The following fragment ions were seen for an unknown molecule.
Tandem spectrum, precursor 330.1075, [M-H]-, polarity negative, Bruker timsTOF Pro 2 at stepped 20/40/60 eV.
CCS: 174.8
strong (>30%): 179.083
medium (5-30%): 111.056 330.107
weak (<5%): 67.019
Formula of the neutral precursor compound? C14H16F3N3O3. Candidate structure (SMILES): C1CN(C(=O)c2ccco2)CCN1C(=O)NC1(C(F)(F)F)CC1.
